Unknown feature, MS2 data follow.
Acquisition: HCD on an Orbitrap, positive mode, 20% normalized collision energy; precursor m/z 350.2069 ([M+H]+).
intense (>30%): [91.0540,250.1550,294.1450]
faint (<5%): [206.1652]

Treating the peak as [M+H]+ leaves a neutral of 350.2069 - 1.0073 = 349.1996 Da.
The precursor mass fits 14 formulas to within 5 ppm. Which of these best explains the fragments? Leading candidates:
C16H29F2N3OS -0.9 ppm, 100%
C12H28N7O3P +1.4 ppm, 100%
C18H27N3O4 -1.5 ppm, 100%
Tie-break: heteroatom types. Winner C18H27N3O4 (-1.5 ppm, RDBE 7); runner-up C12H28N7O3P needs more element kinds.
The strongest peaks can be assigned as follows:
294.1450 C14H20N3O4+, loss of butene (C4H8)
250.1550 C13H20N3O2+, loss of a Boc group, as isobutene + CO2 (C5H8O2)
206.1652 C12H20N3+, loss of C6H8O4
91.0540 C7H7+, loss of C11H21N3O4; benzyl/tropylium
Structural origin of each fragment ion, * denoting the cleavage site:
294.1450 *OC(=O)N1CCC(NC(=O)OCc2ccccc2)C(N)C1
250.1550 *N1CCC(NC(=O)OCc2ccccc2)C(N)C1
91.0540 *Cc1ccccc1
The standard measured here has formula C18H27N3O4 and structure CC(C)(C)OC(=O)N1CCC(NC(=O)OCc2ccccc2)C(N)C1.
Stereoisomers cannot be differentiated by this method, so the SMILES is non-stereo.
